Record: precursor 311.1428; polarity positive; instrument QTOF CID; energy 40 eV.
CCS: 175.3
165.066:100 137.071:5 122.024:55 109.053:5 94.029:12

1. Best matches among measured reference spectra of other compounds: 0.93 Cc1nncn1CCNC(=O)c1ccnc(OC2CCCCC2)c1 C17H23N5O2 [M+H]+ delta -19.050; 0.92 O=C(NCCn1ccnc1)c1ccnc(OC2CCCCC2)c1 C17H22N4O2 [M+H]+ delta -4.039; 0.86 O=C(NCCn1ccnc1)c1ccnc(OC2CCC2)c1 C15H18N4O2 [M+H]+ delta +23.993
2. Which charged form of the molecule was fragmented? [M+H]+
3. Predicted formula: C15H22N2O3S
4. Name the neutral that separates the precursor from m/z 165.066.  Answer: C7H14OS
5. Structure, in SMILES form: CS(=O)CCNC(=O)c1ccnc(OC2CCCCC2)c1
